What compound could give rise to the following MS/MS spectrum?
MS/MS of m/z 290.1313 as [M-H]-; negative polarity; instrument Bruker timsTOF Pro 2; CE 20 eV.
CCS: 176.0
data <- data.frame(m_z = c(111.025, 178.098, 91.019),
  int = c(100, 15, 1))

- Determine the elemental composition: C15H18FN3O2
- Annotated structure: CCc1cc(C(=O)NCC(C)Oc2cccc(F)c2)[nH]n1
- Proper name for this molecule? 3-ethyl-N-[2-(3-fluorophenoxy)propyl]-1H-pyrazole-5-carboxamide
